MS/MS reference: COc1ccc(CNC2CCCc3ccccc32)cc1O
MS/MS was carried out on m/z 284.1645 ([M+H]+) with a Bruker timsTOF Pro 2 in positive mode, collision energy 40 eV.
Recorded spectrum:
peak|Product m/z|RA|label
1|119.086|100|C9H11+
2|147.081|88|C10H11O+
3|91.055|53|C7H7+
4|77.039|36|C6H5+
5|117.071|18|C9H9+
6|132.058|12|C9H8O+
7|121.065|11|C8H9O+
8|79.054|8|C6H7+
9|129.070|8|C10H9+
10|93.071|6|C7H9+
11|105.071|5|C8H9+
12|103.055|5|C8H7+
13|104.063|3|C8H8+
14|164.108|3|C10H14NO+
15|128.062|2|C10H8+
16|145.066|2|C10H9O+
17|107.050|2|C7H7O+
18|95.086|2|C7H11+
